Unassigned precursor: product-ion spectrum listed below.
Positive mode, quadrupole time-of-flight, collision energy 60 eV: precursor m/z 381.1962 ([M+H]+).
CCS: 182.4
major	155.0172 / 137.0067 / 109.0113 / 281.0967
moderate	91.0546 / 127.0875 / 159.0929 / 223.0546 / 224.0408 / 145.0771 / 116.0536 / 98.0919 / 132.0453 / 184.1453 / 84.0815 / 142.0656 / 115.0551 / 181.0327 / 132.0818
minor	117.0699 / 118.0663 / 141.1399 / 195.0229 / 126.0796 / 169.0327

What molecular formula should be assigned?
C18H28N4O3S
Assigned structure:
CC(CN1CCN(C)CC1)NC(=O)N1CCS(=O)(=O)c2ccccc2C1
